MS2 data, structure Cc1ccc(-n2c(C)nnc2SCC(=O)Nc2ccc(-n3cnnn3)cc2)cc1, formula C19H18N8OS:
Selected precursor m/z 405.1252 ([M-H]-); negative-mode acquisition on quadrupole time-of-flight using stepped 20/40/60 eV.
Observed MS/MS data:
strong (>30%): 158.036 172.052 204.060 405.126
medium (5-30%): 113.006 131.049 131.062 132.057 133.041 142.041 148.010 157.052 170.037 172.088 303.136 377.122
weak (<5%): 144.056
Ion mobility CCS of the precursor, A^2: 196.8
